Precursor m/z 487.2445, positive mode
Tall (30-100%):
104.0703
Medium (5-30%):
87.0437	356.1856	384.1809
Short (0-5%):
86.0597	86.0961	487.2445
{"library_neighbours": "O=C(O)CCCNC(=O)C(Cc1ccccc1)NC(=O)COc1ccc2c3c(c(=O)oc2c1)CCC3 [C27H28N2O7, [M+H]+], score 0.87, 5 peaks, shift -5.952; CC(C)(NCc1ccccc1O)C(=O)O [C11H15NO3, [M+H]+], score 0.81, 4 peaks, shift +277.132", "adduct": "[M+H]+", "neutral_mass": "486.2366", "formula": "C26H34N2O7", "fragments": "384.1809 C22H26NO5+, 356.1856 C21H26NO4+, 104.0703 C4H10NO2+, 87.0437 C4H7O2+", "smiles": "Cc1c(OCC(=O)NC(CC(C)C)C(=O)NCCCC(=O)O)ccc2c3c(c(=O)oc12)CCCC3", "name": "EiM07-17383", "instrument": "Orbitrap ID-X", "collision_energy": "20% (normalized)"}
